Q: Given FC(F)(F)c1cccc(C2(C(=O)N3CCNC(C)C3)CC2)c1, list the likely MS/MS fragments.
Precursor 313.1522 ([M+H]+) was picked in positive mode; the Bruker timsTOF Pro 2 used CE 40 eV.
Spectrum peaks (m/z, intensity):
115.0547	25	C9H7+
116.0627	107
145.0453	78	C10H6F+
164.0438	46
165.0517	999
183.0424	38	C10H6F3+
185.0579	843	C10H8F3+
CCS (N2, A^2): 170.6
